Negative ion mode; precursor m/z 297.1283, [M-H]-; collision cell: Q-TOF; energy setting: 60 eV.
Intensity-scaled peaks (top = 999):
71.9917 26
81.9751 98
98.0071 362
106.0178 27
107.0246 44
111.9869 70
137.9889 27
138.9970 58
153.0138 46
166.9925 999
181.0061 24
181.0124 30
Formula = C14H22N2O3S
Smiles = CCOC1CC(O)(CNC(=O)c2csnc2C)C1(C)C
